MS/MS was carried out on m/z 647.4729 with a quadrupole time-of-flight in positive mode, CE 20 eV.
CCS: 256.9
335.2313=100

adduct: [2M+Na]+
formula: C17H32N2O3
